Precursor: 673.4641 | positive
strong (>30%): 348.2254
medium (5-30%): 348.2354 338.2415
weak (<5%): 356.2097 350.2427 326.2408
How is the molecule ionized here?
[2M+Na]+
Molecule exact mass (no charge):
325.2365
So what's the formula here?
C17H31N3O3
Precursor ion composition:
C34H62N6NaO6+
Instrument:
Bruker timsTOF Pro 2
CE:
40 eV
CCS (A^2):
252.5
